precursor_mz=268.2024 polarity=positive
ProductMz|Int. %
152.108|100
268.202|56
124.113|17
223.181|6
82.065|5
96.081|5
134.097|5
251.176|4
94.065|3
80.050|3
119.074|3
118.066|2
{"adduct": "[M+H]+", "formula": "C14H25N3O2", "smiles": "CC(C)C(NC(=O)C1CCN(C2CC2)CC1)C(N)=O", "name": "2-[(1-cyclopropylpiperidin-4-yl)formamido]-3-methylbutanamide", "instrument": "Bruker timsTOF Pro 2", "collision_energy": "stepped 20/40/60 eV", "ccs": "164.7"}
